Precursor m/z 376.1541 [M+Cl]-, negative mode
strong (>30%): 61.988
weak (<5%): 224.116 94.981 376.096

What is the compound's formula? C18H23N5O2
Canonical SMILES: N(C(=O)c1ccc2c(c1)nnn2C)C1CC(=O)N(C2CCCCC2)C1
MS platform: Orbitrap ID-X
Which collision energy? NCE 15/20/60 merged
